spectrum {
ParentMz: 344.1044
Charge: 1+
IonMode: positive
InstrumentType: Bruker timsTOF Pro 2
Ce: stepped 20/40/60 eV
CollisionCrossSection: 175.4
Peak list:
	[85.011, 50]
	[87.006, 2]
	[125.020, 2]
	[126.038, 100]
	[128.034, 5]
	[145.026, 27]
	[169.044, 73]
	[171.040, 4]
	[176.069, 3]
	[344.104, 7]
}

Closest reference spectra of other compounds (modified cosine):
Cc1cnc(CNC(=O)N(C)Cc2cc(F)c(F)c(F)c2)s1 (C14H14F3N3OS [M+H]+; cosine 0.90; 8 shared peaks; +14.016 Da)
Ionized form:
[M+H]+
Top-ranked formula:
C15H16F3N3OS
Annotation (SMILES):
Cc1nc(CNC(=O)N(C)Cc2cc(F)c(F)c(F)c2)c(C)s1
